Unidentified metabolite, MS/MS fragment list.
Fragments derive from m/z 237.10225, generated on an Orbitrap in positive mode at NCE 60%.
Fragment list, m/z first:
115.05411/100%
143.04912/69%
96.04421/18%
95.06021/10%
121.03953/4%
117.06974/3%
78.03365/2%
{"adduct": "[M+H]+", "neutral_mass": "236.0950", "precursor_ion": "C15H13N2O+", "fragments": "143.04912 C10H7O+, 121.03953 C6H5N2O+, 115.05411 C9H7+, 95.06021 C5H7N2+", "formula": "C15H12N2O", "rdbe": "11", "class": "Imidazopyridinones", "groups": "benzene ring", "smiles": "O=C1N=C2C=CC=CN2C12Cc1ccccc1C2"}
